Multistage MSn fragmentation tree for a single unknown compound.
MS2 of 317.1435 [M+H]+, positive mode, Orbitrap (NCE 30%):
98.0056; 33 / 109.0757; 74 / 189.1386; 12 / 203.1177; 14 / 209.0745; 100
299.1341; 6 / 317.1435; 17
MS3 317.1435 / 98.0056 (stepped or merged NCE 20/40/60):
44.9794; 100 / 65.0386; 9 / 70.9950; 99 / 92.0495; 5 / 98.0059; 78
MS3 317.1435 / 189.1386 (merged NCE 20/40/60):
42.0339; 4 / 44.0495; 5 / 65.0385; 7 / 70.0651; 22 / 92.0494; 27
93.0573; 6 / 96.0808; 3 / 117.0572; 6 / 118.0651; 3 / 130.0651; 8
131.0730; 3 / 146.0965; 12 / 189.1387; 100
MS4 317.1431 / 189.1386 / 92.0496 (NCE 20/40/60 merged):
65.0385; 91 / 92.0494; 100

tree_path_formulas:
C16H21N4OS+, minus C12H17N3O gives C4H4NS+
C16H21N4OS+, minus C4H4N2OS gives C12H17N2+, minus C6H11N gives C6H6N+
Formula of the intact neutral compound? C16H20N4OS. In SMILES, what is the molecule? c1ccc(NC(=O)C2CCCN(Cc3cscn3)C2)nc1C.
